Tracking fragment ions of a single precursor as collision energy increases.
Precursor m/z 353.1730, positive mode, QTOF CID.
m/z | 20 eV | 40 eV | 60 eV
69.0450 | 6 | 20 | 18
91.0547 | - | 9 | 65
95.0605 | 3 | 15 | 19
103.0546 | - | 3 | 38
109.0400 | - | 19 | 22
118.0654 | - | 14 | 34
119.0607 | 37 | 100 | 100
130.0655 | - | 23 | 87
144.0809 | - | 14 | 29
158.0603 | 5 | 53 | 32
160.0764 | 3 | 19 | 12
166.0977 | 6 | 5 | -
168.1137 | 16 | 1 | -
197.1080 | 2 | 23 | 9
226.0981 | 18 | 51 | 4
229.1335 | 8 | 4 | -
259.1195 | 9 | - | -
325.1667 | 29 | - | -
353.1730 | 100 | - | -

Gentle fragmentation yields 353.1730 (C18H21N6O2+) as the main ion, while stronger fragmentation makes 119.0607 (C7H7N2+) the main ion.
- Determine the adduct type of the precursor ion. [M+H]+
- Based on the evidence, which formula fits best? C18H20N6O2
- Molecular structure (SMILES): COC1CC(c2ncc[nH]2)N(C(=O)c2cn(-c3cccc(C)c3)nn2)C1
